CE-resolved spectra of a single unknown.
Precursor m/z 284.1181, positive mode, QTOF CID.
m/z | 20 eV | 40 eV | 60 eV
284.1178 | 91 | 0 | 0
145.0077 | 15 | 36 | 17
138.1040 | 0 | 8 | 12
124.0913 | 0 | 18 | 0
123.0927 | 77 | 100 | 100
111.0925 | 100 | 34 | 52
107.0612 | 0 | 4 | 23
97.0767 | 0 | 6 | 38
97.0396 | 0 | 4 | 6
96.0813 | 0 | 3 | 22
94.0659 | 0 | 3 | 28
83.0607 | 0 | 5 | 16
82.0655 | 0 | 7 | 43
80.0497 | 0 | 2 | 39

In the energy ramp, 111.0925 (C6H11N2+) starts as the base peak and 123.0927 (C7H11N2+) ends as it.
adduct	[M+H]+
fragments	145.0077 C4H5N2O2S+, 138.1040 C7H12N3+, 123.0927 C7H11N2+, 111.0925 C6H11N2+, 107.0612 C6H7N2+, 97.0767 C5H9N2+, 94.0659 C6H8N+, 83.0607 C4H7N2+
formula	C11H17N5O2S
smiles	Cc1nn(C)c(C)c1CNS(=O)(=O)c1cnn(C)c1
name	1-methyl-N-[(1,3,5-trimethyl-1H-pyrazol-4-yl)methyl]-1H-pyrazole-4-sulfonamide
